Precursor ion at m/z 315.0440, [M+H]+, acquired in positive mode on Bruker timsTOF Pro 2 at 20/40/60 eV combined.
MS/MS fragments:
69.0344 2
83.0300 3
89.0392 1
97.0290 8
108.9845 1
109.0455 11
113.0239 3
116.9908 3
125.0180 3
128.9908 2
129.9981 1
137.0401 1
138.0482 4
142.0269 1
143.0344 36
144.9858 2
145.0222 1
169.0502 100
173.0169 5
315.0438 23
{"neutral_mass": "314.0357", "precursor_ion": "C14H13ClFO5+", "fragments": "173.0169 C8H7ClFO+, 143.0344 C6H7O4+, 109.0455 C7H6F+", "diagnostic_ions": "109.0455 = fluorobenzyl", "formula": "C14H12ClFO5", "rdbe": "8", "groups": "alcohol, benzene ring, aryl fluoride, aryl chloride", "smiles": "O=c1cc(CO)occ1OCCOc1ccc(F)cc1Cl"}
